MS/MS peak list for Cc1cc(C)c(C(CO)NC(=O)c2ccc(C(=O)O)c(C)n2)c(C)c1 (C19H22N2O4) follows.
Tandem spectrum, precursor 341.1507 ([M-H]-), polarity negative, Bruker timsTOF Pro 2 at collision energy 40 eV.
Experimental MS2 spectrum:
90.0339 7 C6H4N-
92.0497 43 C6H6N-
119.0857 20 C9H11-
135.0560 100 C7H7N2O-
144.0818 7 C10H10N-
147.0558 2 C8H7N2O-
148.1134 6 C10H14N-
240.1399 3
267.1499 32 C17H19N2O-
CCS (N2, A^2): 208.1
